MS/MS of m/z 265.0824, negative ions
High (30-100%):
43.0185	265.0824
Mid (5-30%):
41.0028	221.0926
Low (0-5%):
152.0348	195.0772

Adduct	[M-H]-
Candidate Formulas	C15H19ClS (+0.3 ppm), C7H15ClN6O3 (+1.0 ppm), C10H16F2N2O2S (-1.4 ppm), C12H14N2O5 (-2.2 ppm); 11 CHNOPSFCl formulas within 5 ppm
Formula	C12H14N2O5
Fragments	221.0926 C11H13N2O3-, 43.0185 C2H3O-, 41.0028 C2HO-
Neutral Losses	CO2 (carbon dioxide) to 221.0926
Smiles	COc1ccc(C(=O)N2CCOC(C(=O)O)C2)cn1
Instrument	Orbitrap ID-X
Collision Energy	stepped or merged NCE 20/30/60
